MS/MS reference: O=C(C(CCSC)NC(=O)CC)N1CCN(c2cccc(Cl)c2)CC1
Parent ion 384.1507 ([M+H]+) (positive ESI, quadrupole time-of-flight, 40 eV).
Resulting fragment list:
197.085[100]
195.069[5]
160.080[7]
154.042[32]
119.074[6]
118.066[2]
112.076[5]
104.054[81]
